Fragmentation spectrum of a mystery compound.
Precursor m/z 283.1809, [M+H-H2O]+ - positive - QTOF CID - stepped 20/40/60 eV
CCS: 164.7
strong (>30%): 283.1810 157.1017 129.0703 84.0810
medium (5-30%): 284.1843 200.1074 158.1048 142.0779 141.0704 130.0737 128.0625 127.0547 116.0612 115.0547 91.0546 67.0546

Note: [M+H-H2O]+ assumed; M = 283.1809 + 17.0033 = 300.1842 Da.
Exam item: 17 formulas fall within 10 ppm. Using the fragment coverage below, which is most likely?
C9H26FN6O2P +1.0 ppm, 79%
C18H24N2O2 +1.4 ppm, 89%
C8H22F2N8O2 +2.7 ppm, 79%
C11H21FN8O +6.5 ppm, 78%
The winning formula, C18H24N2O2, shows a +1.4 ppm deviation and RDBE 8.
Consistent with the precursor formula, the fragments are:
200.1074 C13H14NO+, loss of C5H9N
157.1017 C12H13+, loss of C6H10N2O
129.0703 C10H9+, loss of C8H14N2O
115.0547 C9H7+, loss of C9H16N2O
84.0810 C5H10N+, loss of C13H13NO
Likely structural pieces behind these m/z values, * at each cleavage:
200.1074 *C(=O)NCC1CC12CCc1ccccc12
157.1017 *CC1CC12CCc1ccccc12
129.0703 *CC1(*)CCc2ccccc21
115.0547 *C1(*)CCc2ccccc21
Compound: O=C(NCC(O)C1CC1)NCC1CC12CCc1ccccc12; Formula: C18H24N2O2
